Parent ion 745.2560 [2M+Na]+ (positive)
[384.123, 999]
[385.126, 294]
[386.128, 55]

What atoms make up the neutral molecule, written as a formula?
C19H20FNO5
MS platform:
Bruker timsTOF Pro 2
Which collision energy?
40 eV
Collision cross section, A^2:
272.4
